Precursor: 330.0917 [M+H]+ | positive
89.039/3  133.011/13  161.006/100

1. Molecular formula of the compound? C16H15N3O3S
2. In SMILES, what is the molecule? Cc1noc(C2CC(O)CN2C(=O)c2csc3ccccc23)n1
3. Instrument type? Bruker timsTOF Pro 2
4. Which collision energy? 40 eV
5. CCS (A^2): 172.8
